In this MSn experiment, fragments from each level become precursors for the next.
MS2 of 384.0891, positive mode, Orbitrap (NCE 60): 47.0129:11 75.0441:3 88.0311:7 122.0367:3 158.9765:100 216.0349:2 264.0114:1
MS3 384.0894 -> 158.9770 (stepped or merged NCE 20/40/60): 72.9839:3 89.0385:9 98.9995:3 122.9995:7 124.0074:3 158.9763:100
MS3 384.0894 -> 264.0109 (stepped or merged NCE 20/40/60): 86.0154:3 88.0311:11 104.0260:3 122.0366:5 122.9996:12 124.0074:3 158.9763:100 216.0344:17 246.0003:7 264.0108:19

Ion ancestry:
C15H25Cl2NO4P+ -(C8H20NO4P)-> C7H5Cl2+
C15H25Cl2NO4P+ -(C5H12O3)-> C10H13Cl2NOP+
- Give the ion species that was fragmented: [M+H]+
- Elemental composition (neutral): C15H24Cl2NO4P
- Give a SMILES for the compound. CCOC(OCC)P(=O)(O)CCCNCc1ccc(Cl)c(Cl)c1
